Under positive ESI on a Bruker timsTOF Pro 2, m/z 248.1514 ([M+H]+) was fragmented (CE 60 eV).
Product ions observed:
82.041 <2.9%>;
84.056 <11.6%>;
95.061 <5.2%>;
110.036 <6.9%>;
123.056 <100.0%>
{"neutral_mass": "247.1433", "precursor_ion": "C12H18N5O+", "fragments": "123.056 C6H7N2O+, 110.036 C4H4N3O+, 95.061 C5H7N2+, 84.056 C3H6N3+", "formula": "C12H17N5O", "rdbe": "7", "groups": "amide; pyrazole", "smiles": "CCCn1nccc1NC(=O)c1n[nH]c(C)c1C"}
